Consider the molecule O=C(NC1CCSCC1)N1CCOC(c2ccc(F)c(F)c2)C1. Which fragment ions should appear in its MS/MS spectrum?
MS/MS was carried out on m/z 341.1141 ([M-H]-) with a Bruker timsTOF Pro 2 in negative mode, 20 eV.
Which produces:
m/z          I            Annotation
198.0746     1.00         C10H10F2NO-
178.0699     0.14
168.0654     0.07
168.0623     0.06         C9H8F2N-
158.0660     0.11
158.0613     0.58         C10H8NO-
155.0316     0.27         C8H5F2O-
141.0124     0.07         C5H5N2OS-
CCS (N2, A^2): 180.2
